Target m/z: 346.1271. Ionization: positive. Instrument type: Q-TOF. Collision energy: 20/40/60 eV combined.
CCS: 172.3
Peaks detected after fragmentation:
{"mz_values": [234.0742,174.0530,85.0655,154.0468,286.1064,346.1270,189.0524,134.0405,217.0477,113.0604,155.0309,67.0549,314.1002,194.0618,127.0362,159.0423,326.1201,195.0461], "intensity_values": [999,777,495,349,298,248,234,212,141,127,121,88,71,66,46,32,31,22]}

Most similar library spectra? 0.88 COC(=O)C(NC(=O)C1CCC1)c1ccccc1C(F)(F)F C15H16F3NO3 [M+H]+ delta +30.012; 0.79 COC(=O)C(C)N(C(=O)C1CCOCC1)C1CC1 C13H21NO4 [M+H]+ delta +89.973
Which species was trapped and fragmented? [M+H]+
Formula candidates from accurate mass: C16H18F3NO4 (+3.0 ppm), C16H21F2NO3S (-3.5 ppm), C9H24ClN7OS2 (+7.5 ppm), C13H19N3O8 (+7.6 ppm), C22H16FNO2 (+9.6 ppm); 67 CHNOPSFCl formulas within 10 ppm
So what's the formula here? C16H18F3NO4
Note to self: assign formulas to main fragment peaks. 286.1064 C16H16NO4+, 234.0742 C10H11F3NO2+, 174.0530 C8H7F3N+, 154.0468 C8H6F2N+, 85.0655 C5H9O+
Seeing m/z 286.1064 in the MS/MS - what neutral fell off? F3H3
Output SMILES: COC(=O)C(NC(=O)C1CCOCC1)c1ccccc1C(F)(F)F
